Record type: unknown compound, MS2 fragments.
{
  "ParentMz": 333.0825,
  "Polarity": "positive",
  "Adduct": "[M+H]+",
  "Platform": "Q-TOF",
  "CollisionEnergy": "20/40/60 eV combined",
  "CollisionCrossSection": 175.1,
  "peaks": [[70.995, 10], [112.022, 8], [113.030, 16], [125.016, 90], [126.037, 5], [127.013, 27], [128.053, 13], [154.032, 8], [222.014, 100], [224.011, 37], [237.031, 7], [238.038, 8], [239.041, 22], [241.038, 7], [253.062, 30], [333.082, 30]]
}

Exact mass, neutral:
332.0750
Precursor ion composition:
C17H18ClN2OS+
Fragment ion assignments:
239.041 C11H12ClN2S+, 222.014 C11H9ClNS+, 125.016 C7H6Cl+
Annotation, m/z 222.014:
C11H9ClNS+
Identify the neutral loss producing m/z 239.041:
C6H6O
Any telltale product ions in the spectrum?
125.016 = chlorobenzyl
Q: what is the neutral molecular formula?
C17H17ClN2OS
Sum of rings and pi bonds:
10
Structural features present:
amide, benzene ring, thiazole, aryl chloride, alkyne
Connectivity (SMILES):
C#CCCCC(=O)NCc1csc(Cc2ccc(Cl)cc2)n1
